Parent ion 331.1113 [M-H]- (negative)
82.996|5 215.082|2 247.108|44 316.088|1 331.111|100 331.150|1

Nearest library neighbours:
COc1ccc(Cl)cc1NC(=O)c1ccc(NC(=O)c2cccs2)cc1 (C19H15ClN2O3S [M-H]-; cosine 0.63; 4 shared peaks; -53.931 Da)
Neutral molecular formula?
C17H20N2O3S
Putative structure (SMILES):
CCCCC(=O)Nc1ccc(NC(=O)c2cccs2)cc1OC
Which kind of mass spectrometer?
Orbitrap ID-X
Energy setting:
NCE 20
